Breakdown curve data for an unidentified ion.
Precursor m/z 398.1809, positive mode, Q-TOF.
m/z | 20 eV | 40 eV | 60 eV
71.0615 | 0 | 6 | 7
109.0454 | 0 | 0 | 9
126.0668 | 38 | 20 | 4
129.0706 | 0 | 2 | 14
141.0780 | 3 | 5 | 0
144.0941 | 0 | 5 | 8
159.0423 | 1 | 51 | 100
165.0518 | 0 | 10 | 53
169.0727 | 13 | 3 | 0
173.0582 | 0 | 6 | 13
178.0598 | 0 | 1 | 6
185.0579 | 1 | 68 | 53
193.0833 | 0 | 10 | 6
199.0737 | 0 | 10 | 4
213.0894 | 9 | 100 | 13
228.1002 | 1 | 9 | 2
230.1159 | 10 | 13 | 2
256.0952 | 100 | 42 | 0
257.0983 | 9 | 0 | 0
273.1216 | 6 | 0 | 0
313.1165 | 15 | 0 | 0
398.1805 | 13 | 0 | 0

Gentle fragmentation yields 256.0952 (C13H13F3NO+) as the main ion, while stronger fragmentation makes 159.0423 (C8H6F3+) the main ion.
Q: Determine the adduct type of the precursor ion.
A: [M+H]+
Q: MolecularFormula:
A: C18H22F3N5O2
Q: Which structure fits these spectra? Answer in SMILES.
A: CN(C)c1noc(CNC(=O)N2CCC(c3ccc(C(F)(F)F)cc3)CC2)n1
